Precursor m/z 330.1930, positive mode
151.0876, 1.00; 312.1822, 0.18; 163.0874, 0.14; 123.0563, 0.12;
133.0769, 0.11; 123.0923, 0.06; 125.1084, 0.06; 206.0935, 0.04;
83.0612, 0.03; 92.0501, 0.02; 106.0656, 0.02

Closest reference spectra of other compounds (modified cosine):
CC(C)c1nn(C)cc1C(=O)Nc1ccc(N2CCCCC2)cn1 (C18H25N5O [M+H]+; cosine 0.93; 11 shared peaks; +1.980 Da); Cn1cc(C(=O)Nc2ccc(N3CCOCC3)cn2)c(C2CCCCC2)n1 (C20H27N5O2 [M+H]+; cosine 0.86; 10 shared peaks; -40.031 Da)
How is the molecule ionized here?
[M+H]+
Molecular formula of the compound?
C17H23N5O2
Precursor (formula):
C17H24N5O2+
Label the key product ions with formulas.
312.1822 C17H22N5O+, 163.0874 C9H11N2O+, 151.0876 C8H11N2O+, 133.0769 C8H9N2+, 123.0563 C6H7N2O+
Mass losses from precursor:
H2O (water) to 312.1822
Elucidated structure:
CC(C)c1nn(C)cc1C(=O)Nc1ccc(N2CCOCC2)cn1
Which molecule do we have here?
1-methyl-N-[5-(morpholin-4-yl)pyridin-2-yl]-3-(propan-2-yl)-1H-pyrazole-4-carboxamide
MS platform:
Bruker timsTOF Pro 2
Energy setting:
40 eV
Collision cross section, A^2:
187.1
